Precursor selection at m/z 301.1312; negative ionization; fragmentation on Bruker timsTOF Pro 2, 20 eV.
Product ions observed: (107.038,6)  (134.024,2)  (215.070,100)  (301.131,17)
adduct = [M-H]-
candidate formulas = C15H18N4O3 (+1.9 ppm), C12H22ClF3N2O (+4.0 ppm), C15H18F4N2 (-7.1 ppm), C12H22N4O3S (-9.2 ppm); 32 CHNOPSFCl formulas within 10 ppm
formula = C15H18N4O3
smiles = Cc1nc(C(=O)Nc2ccc(OCC(=O)N(C)C)cc2)c[nH]1
